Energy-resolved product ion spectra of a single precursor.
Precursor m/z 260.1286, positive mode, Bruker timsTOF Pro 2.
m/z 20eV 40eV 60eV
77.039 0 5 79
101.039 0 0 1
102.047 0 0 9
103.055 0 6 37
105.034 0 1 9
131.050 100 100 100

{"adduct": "[M+H]+", "fragments": "131.050 C9H7O+; 103.055 C8H7+; 77.039 C6H5+", "formula": "C15H17NO3", "smiles": "c1cccc2cc(CN(C)CC3CCOC3=O)oc12"}
